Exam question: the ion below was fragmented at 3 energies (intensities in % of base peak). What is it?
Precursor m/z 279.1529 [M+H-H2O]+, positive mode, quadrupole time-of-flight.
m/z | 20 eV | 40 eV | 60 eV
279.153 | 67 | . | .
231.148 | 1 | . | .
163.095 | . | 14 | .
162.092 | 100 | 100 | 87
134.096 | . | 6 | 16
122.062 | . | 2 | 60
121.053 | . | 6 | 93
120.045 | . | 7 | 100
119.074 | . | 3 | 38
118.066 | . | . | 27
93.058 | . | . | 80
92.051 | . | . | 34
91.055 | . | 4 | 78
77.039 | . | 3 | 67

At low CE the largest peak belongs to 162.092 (C10H12NO+); by high CE, 120.045 (C7H6NO+) is largest.
Best-fit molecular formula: C15H24N2O2S. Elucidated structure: CSC(CO)C(C)NC(=O)c1cc(C)n(C2CC2)c1C. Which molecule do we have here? 1-cyclopropyl-N-[4-hydroxy-3-(methylsulfanyl)butan-2-yl]-2,5-dimethyl-1H-pyrrole-3-carboxamide.
